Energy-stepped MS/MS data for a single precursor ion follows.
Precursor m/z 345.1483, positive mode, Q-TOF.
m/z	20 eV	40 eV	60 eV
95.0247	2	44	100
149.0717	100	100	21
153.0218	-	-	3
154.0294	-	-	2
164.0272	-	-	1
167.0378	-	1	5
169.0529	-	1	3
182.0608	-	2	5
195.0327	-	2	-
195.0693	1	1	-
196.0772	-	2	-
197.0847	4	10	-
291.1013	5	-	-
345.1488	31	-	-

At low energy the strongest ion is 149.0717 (C8H9N2O+), but at high energy 95.0247 (C4H3N2O+) outgrows it.
adduct: [M+H]+
fragments: 149.0717 C8H9N2O+; 95.0247 C4H3N2O+
formula: C18H21ClN4O
smiles: CN1CCCN(C(=O)c2cnn(C3CCC3)c2)c2cc(Cl)ccc21
name: 7-chloro-5-(1-cyclobutyl-1H-pyrazole-4-carbonyl)-1-methyl-2,3,4,5-tetrahydro-1H-1,5-benzodiazepine
